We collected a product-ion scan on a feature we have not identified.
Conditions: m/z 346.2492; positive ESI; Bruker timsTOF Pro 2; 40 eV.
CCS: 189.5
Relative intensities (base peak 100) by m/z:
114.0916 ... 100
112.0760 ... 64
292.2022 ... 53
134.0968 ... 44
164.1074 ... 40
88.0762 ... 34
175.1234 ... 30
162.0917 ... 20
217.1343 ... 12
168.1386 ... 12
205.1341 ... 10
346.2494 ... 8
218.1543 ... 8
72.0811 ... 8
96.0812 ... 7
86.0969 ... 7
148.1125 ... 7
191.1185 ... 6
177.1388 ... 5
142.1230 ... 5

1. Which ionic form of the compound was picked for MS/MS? [M+H]+
2. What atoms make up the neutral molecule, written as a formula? C20H31N3O2
3. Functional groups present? amide; tertiary amine; pyridine; morpholine
4. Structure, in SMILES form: N1(C)CCOC(CN(CC2CC2)C(=O)c2ccc(C(C)(C)C)cn2)C1
